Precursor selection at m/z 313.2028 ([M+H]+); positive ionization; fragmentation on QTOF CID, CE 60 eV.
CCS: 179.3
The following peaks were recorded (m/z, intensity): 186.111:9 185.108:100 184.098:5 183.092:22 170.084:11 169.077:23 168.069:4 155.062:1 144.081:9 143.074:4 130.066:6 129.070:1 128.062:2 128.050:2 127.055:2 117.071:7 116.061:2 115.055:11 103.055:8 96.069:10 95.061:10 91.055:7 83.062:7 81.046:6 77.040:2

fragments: 185.108 C12H13N2+; 183.092 C12H11N2+; 170.084 C11H10N2+; 169.077 C11H9N2+; 103.055 C8H7+; 96.069 C5H8N2+; 95.061 C5H7N2+; 83.062 C4H7N2+
formula: C18H24N4O
groups: urea, benzene ring, imidazole
smiles: CN(C(=O)NC(Cc1nccn1C)c1ccccc1)C1CCC1
